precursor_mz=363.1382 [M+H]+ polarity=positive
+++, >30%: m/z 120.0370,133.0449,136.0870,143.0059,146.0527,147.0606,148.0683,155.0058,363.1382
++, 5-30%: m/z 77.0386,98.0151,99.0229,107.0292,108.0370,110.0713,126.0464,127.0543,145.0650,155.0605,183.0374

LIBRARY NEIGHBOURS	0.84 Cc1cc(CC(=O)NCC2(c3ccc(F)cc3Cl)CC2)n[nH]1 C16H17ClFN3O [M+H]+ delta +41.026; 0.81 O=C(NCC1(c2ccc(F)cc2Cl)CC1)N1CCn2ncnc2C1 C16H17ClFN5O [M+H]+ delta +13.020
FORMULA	C18H20ClFN4O
GROUPS	amide; benzene ring; aryl fluoride; aryl chloride
SMILES	Cc1nnc2n1CC(C(=O)NCC1(c3ccc(F)cc3Cl)CC1)CC2
INSTRUMENT	Orbitrap ID-X, MSn scans merged into one pseudo-MS2
COLLISION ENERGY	NCE 20/40/45/60 merged
